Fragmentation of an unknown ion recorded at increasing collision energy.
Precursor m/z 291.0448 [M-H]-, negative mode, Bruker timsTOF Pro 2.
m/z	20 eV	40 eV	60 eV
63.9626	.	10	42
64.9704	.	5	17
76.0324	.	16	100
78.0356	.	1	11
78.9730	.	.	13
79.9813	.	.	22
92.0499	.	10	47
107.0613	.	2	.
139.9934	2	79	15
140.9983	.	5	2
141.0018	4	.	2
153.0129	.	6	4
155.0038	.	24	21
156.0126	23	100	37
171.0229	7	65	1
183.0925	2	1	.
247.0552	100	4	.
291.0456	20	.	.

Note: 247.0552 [C12H11N2O2S-] is the top peak at low CE, replaced by 76.0324 [C6H4-] once the energy is high.
fragments: 247.0552 C12H11N2O2S-, 171.0229 C6H7N2O2S-, 156.0126 C6H6NO2S-, 155.0038 C6H5NO2S-, 139.9934 C6H4O2S-, 92.0499 C6H6N-, 79.9813 H2NO2S-, 78.9730 HNO2S-
formula: C13H12N2O4S
smiles: O=C(O)c1ccc(S(=O)(=O)NCc2ccccn2)cc1
name: 4-{[(pyridin-2-yl)methyl]sulfamoyl}benzoic acid
